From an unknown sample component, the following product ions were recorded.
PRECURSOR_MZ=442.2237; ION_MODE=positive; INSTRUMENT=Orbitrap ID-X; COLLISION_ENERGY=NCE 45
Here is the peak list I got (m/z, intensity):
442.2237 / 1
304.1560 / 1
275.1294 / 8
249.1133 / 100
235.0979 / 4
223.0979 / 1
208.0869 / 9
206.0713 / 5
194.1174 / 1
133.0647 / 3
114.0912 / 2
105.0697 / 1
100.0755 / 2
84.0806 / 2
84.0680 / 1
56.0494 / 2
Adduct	[M+H]+
Neutral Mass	441.2165
Precursor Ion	C26H28N5O2+
Formula	C26H27N5O2
Rdbe	16
Smiles	OC(COc1ccccc1)CN1CCN(c2nc(-c3cccnc3)nc3ccccc23)CC1
